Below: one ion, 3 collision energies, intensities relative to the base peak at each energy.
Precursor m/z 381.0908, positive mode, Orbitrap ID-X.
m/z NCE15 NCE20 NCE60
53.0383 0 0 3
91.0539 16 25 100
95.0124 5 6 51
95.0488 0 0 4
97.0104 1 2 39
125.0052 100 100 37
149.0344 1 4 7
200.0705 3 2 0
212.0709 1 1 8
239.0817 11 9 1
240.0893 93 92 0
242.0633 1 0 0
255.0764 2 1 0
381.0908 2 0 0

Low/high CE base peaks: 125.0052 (C6H5OS+) / 91.0539 (C7H7+).
adduct	[M+H]+
formula	C20H16N2O4S
smiles	O=S(=O)(c1ccccc1)c1nc(-c2ccco2)oc1NCc1ccccc1
